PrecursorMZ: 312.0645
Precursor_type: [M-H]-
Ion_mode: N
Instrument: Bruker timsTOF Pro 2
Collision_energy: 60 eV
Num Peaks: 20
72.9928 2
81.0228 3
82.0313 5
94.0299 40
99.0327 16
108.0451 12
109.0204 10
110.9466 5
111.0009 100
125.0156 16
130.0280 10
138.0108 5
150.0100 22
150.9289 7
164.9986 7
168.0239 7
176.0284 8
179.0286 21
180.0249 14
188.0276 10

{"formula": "C14H16ClNO5", "groups": "carboxylic acid, amide, benzene ring, aryl chloride", "smiles": "O=C(O)CN(Cc1ccc(Cl)cc1)C(=O)C1COCCO1"}
